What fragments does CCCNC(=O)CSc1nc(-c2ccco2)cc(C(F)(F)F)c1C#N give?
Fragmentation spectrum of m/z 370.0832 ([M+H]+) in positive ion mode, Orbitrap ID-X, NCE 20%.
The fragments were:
+++, over 30%	311.0093 [C13H6F3N2O2S+] / 283.0145 [C12H6F3N2OS+]
++, 5 to 30%	370.0825 [C16H15F3N3O2S+] / 60.0806 [C3H10N+]
+, up to 5%	285.0300 [C12H8F3N2OS+] / 271.0143 [C11H6F3N2OS+]
